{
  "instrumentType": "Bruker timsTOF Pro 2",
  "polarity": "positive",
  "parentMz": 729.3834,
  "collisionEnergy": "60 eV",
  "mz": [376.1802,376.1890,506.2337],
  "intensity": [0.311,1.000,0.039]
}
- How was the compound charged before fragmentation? [2M+Na]+
- Composition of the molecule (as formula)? C18H23N7O
- Which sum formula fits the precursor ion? C36H46N14NaO2+
- Rings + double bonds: 11
